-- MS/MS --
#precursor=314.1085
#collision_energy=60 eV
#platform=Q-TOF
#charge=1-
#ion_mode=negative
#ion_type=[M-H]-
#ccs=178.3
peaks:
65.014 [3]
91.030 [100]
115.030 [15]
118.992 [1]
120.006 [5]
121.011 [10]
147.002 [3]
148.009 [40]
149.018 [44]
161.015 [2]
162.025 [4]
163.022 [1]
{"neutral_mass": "315.1154", "candidate_formulas": "C7H19ClFN9S (+0.3 ppm), C15H17N5OS (+1.3 ppm), C10H17F4N5S (+5.4 ppm), C15H22FNOS2 (+9.8 ppm); 42 CHNOPSFCl formulas within 10 ppm", "formula": "C15H17N5OS", "fragments": "149.018 C7H5N2S-; 148.009 C7H4N2S-; 147.002 C7H3N2S-; 91.030 C5H3N2-", "rdbe": "10", "smiles": "C(CNC(=O)c1ccc(-c2cc[nH]n2)s1)c1c(C)n[nH]c1C"}
